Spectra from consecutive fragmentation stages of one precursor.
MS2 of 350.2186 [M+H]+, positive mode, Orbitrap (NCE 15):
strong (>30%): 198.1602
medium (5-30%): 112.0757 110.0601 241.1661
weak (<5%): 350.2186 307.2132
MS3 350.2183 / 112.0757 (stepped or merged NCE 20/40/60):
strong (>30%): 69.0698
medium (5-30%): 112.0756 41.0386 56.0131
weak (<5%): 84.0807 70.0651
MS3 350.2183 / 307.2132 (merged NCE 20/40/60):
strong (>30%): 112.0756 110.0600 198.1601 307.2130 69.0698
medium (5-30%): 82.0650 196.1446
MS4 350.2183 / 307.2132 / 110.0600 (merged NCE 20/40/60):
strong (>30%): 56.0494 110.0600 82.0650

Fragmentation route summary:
C17H28N5O3+, minus C11H18N4O2 gives C6H10NO+
C17H28N5O3+, minus CHNO gives C16H27N4O2+, minus C10H19N3O gives C6H8NO+
Which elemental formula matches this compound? C17H27N5O3. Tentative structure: CCc1ncc(CNC(=O)N2CCN(C(=O)N3CCCCC3)CC2)o1.
